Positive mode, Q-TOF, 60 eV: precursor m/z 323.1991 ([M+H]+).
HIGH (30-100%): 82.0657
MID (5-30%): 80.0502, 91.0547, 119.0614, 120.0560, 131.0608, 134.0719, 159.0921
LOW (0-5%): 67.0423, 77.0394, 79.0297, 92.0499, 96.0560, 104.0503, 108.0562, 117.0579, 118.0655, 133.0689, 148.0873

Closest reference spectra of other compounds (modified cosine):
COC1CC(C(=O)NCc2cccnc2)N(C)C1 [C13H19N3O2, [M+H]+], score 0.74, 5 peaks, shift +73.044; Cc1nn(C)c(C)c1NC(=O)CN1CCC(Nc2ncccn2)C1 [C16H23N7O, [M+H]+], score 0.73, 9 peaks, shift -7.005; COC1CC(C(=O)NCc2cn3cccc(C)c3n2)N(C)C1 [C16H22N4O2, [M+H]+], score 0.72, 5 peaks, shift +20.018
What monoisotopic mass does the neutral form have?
322.1906
Formula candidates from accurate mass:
C17H27ClN4 (-1.9 ppm), C18H22N6 (+3.8 ppm), C14H27FN2O5 (+4.4 ppm), C22H26O2 (-4.5 ppm); 23 CHNOPSFCl formulas within 10 ppm
Deduce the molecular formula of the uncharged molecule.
C18H22N6
For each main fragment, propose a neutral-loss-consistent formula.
159.0921 C10H11N2+, 131.0608 C8H7N2+, 82.0657 C5H8N+
Structure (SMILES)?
CCn1c(CN2CCC(Nc3ncccn3)C2)nc2ccccc21
